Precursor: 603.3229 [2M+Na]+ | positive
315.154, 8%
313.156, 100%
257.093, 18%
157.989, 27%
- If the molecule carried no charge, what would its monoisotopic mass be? 290.1664
- What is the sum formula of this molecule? C13H26N2O3S
- Top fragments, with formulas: 257.093 C9H18N2NaO3S+, 157.989 C3H5NNaO3S+
- 2D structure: CC(C1CC1)N(C)C(=O)NCCS(=O)(=O)C(C)(C)C
- MS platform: Bruker timsTOF Pro 2
- Energy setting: stepped 20/40/60 eV
- Collision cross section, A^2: 238.9
